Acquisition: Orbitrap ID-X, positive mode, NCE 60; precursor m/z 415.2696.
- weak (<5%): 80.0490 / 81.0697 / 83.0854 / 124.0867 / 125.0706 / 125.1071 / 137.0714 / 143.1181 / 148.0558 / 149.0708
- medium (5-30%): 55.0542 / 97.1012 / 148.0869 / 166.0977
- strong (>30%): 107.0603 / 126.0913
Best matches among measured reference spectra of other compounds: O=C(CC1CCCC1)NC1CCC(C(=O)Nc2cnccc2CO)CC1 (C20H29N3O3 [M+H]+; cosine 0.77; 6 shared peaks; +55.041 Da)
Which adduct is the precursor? [M+H]+
Which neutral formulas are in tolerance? C13H32F2N10O3 (-0.9 ppm), C23H34N4O3 (-1.9 ppm), C20H40F2O4S (+1.9 ppm), C16H39N4O6P (+3.9 ppm), C23H39FO3S (+4.7 ppm); 29 CHNOPSFCl formulas within 5 ppm
Give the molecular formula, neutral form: C23H34N4O3
Sum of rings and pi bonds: 9
Annotated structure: CC(=O)Nc1ccc(CNC(=O)C2CCC(NC(=O)CC3CCCCC3)CC2)cn1
